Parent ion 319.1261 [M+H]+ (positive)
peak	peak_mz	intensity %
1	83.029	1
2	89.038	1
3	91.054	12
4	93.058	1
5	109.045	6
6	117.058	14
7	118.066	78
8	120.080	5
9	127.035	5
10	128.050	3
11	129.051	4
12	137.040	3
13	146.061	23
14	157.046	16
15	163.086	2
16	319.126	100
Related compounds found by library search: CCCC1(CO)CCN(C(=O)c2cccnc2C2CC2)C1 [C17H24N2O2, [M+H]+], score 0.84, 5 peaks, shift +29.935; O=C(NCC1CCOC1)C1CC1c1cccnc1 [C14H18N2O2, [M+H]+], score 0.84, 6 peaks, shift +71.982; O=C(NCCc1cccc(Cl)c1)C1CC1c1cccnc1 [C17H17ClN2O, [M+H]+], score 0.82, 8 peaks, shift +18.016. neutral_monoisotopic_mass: 318.1180. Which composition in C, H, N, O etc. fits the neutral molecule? C17H16F2N2O2. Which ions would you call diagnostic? 109.045 = fluorobenzyl, 91.054 = benzyl/tropylium. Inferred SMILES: O=C(NCCc1c(F)cc(O)cc1F)C1CC1c1cccnc1. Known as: rac-(1R,2R)-N-[2-(2,6-difluoro-4-hydroxyphenyl)ethyl]-2-(pyridin-3-yl)cyclopropane-1-carboxamide. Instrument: Bruker timsTOF Pro 2. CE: 20/40/60 eV combined. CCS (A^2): 170.3.
